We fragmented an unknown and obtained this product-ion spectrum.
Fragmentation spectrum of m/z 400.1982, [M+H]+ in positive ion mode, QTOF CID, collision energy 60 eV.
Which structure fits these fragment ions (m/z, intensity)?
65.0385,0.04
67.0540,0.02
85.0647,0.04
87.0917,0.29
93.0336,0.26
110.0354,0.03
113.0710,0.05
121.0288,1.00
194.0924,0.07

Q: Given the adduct [M+H]+, what is the neutral mass? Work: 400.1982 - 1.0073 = 399.1909 Da.
The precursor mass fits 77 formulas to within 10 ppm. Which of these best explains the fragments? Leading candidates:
C20H25N5O4 +0.7 ppm, 100%
C17H26FN5O5 -2.2 ppm, 100%
C15H26ClN9O2 +2.8 ppm, 100%
C14H26N9O3P +3.3 ppm, 100%
C18H30N3O5P -3.5 ppm, 100%
Result: C20H25N5O4 (+0.7 ppm, RDBE 11). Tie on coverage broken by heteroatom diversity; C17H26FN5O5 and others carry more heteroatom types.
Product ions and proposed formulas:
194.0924 C9H12N3O2+, loss of C11H14N2O2
121.0288 C7H5O2+, loss of C13H21N5O2
113.0710 C5H9N2O+, loss of C15H17N3O3
93.0336 C6H5O+, loss of C14H21N5O3
87.0917 C4H11N2+, loss of C16H15N3O4
85.0647 C5H9O+, loss of C15H17N5O3
65.0385 C5H5+, loss of C15H21N5O4
Fragment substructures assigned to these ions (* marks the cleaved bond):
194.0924 *C(=O)Nc1cnn(CC2CCCO2)c1
121.0288 *C(=O)c1ccc(O)cc1
93.0336 *c1ccc(O)cc1
87.0917 *N1CCN(*)CC1
Taken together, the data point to O=C(Nc1cnn(CC2CCCO2)c1)N1CCN(C(=O)c2ccc(O)cc2)CC1 (C20H25N5O4).
